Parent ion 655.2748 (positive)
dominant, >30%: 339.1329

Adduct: [2M+Na]+
Formula: C17H20N2O4
Rdbe: 9
Instrument: Bruker timsTOF Pro 2
Collision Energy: 40 eV
Ccs: 264.6
